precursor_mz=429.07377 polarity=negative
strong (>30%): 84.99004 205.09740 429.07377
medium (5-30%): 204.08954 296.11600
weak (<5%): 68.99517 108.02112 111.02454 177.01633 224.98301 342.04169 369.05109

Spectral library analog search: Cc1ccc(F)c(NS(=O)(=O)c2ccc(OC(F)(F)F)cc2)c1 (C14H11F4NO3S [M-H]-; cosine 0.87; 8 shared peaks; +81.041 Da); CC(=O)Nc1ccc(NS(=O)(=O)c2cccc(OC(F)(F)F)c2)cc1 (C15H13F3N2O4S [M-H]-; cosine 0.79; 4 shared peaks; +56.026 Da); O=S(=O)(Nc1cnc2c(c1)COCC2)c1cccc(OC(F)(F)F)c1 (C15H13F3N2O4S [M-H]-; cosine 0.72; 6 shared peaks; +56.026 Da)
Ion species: [M-H]-
What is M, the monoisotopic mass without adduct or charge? 430.0810
Molecular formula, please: C18H17F3N2O5S
Annotate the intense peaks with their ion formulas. 342.04169 C15H11F3NO3S-; 205.09740 C11H13N2O2-; 111.02454 C9H3-; 84.99004 CF3O-; 68.99517 CF3-
functional_groups: methoxy; aniline nitrogen; sulfonamide; carbamate; benzene ring; trifluoromethyl
Structure, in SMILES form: COC(=O)N1CCc2ccc(NS(=O)(=O)c3ccc(OC(F)(F)F)cc3)cc2C1
Instrument: Orbitrap ID-X
CE: merged NCE 20/60
